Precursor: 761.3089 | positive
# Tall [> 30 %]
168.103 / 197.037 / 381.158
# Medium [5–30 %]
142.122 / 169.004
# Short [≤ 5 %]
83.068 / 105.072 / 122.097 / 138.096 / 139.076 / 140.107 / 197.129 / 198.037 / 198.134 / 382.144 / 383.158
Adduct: [2M+H]+
Formula: C19H25ClN2O4
Fragments: 381.158 C19H26ClN2O4+, 197.037 C10H10ClO2+, 168.103 C9H14NO2+, 142.122 C8H16NO+, 140.107 C8H14NO+
Smiles: C1CCOc2c(Cl)cc(CNC(=O)N3CCC4(CCOCC4)C3)cc2O1
Instrument: Bruker timsTOF Pro 2
Collision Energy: 60 eV
Ccs: 267.5
